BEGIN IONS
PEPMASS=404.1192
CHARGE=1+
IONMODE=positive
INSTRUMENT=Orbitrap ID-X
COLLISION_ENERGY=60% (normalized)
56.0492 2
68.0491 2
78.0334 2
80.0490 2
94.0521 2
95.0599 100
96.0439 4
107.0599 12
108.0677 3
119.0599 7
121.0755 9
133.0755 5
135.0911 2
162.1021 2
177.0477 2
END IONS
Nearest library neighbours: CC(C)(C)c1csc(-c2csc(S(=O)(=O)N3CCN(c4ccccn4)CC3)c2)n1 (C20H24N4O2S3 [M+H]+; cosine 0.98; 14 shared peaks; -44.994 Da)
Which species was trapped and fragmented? [M+H]+
Formulas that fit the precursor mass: C9H22Cl2F3N7O3 (+1.5 ppm), C15H19F2N5O4S (-1.6 ppm), C16H25Cl2F2NO4 (-2.3 ppm), C18H21N5O2S2 (-4.3 ppm); 83 CHNOPSFCl formulas within 5 ppm
Give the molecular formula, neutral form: C18H21N5O2S2
How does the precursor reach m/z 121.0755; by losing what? C11H13N3O2S2
Give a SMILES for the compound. CCn1nccc1-c1csc(S(=O)(=O)N2CCN(c3ccccn3)CC2)c1
Compound: 1-{[4-(1-ETHYL-1H-PYRAZOL-5-YL)THIOPHEN-2-YL]SULFONYL}-4-(PYRIDIN-2-YL)PIPERAZINE
